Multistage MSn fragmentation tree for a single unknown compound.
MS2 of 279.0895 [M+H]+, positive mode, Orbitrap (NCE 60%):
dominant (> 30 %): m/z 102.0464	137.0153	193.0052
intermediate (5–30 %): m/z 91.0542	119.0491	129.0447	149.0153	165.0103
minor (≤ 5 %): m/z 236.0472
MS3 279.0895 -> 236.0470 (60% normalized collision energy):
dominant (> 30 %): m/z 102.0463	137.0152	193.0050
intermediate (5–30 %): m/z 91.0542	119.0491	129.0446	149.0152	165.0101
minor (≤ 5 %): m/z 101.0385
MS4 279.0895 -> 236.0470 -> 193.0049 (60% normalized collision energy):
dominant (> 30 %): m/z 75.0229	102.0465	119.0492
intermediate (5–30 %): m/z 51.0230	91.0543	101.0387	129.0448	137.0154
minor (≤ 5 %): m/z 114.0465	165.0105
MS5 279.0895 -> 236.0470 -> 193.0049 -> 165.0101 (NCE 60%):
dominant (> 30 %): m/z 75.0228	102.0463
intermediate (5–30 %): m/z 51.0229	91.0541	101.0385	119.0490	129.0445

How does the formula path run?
C14H16ClN2O2+ -(C2H5N)-> C12H11ClNO2+ -(C2H5N)-> C10H6ClO2+ -(CO)-> C9H6ClO+
Elemental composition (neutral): C14H15ClN2O2. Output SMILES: Cc1c(C(=O)N2CCNCC2)oc2c(Cl)cccc12.
